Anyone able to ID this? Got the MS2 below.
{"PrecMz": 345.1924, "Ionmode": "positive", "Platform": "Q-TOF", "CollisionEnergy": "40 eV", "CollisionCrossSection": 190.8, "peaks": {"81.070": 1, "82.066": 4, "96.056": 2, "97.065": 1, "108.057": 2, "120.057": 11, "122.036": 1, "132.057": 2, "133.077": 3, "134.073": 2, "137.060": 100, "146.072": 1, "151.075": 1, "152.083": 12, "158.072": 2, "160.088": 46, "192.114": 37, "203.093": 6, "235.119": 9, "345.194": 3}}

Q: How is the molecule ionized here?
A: [M+H]+
Q: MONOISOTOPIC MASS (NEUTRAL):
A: 344.1848
Q: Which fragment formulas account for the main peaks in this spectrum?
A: 192.114 C10H14N3O+; 160.088 C9H10N3+; 137.060 C8H9O2+
Q: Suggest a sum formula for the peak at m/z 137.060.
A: C8H9O2+
Q: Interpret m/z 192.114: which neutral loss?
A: C8H11NO2
Q: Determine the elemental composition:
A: C18H24N4O3
Q: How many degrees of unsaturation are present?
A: 9
Q: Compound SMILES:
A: CCc1oc(C(=O)NCC2CC(OC)CN2c2ccncn2)cc1C
